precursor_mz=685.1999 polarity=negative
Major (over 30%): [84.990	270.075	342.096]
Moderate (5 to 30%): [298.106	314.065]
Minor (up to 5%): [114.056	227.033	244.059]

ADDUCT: [2M-H]-
FORMULA: C16H16F3NO4
SMILES: O=C(NC1(C(=O)O)CCC1)C1CC1c1ccccc1OC(F)(F)F
INSTRUMENT: Bruker timsTOF Pro 2
COLLISION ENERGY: 60 eV
CCS: 255.0
